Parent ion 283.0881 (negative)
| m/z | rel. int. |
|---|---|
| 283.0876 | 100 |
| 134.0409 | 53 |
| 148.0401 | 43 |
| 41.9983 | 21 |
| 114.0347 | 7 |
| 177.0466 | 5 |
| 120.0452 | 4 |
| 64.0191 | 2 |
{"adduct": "[M-H]-", "candidate_formulas": "C11H14ClFN6 (+0.4 ppm), C19H12N2O (+1.5 ppm), C16H13FN2O2 (-2.6 ppm), C12H22Cl2O3 (+2.7 ppm), C8H15ClF2N6O (-3.6 ppm); 18 CHNOPSFCl formulas within 5 ppm", "formula": "C16H13FN2O2", "fragments": "177.0466 C9H6FN2O-; 148.0401 C8H6NO2-; 134.0409 C8H5FN-; 114.0347 C8H4N-; 41.9983 CNO-", "diagnostic_ions": "41.9983 = cyanate", "smiles": "O=C(NCc1cccc(O)c1)c1cc2cc(F)ccc2[nH]1", "instrument": "Orbitrap ID-X, MSn scans merged into one pseudo-MS2", "collision_energy": "merged NCE 20/30/40/60"}
